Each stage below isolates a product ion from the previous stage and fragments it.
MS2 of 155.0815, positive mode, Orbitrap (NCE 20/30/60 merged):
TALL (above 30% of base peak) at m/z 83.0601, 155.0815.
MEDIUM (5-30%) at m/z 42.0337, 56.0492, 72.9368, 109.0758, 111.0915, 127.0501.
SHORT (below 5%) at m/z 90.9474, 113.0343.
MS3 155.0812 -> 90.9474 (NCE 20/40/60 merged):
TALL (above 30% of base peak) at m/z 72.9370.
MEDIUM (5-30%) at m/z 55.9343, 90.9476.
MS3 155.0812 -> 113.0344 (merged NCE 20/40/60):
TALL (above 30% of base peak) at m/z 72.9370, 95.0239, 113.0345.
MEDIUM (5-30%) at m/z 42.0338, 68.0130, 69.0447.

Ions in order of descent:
C7H11N2O2+ -(C3H6)-> C4H5N2O2+
Q: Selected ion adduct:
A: [M+H]+
Q: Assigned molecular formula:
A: C7H10N2O2
Q: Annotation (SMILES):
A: CC(C)n1ccnc1C(=O)O
